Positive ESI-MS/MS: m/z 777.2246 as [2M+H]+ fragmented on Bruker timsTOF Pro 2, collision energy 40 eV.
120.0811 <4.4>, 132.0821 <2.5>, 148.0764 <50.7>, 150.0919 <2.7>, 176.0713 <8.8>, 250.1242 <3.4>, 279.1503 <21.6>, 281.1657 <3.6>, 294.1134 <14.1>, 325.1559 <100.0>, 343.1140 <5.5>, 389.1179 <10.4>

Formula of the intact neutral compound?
C19H20N2O5S
Which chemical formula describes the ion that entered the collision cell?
C38H41N4O10S2+
Fragment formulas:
176.0713 C10H10NO2+, 148.0764 C9H10NO+, 120.0811 C8H10N+
SMILES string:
CNC(=O)c1ccc(CS(=O)(=O)N2CCc3ccccc3C2C(=O)O)cc1
Which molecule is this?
2-{[4-(methylcarbamoyl)phenyl]methanesulfonyl}-1,2,3,4-tetrahydroisoquinoline-1-carboxylic acid
